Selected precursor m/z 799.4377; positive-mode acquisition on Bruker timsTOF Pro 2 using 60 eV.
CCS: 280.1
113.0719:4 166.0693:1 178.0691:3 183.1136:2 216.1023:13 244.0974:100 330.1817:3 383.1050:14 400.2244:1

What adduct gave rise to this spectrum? [2M+H]+
So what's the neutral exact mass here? 399.2158
Elemental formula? C22H29N3O4
Composition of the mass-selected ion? C44H59N6O8+
Major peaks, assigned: 244.0974 C14H14NO3+, 216.1023 C13H14NO2+, 113.0719 C5H9N2O+
Write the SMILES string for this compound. O1c2c(cc(OCC)c3cc(C(=O)N4CCN(C(=O)C(C)C)CC4)[nH]c23)CC1C
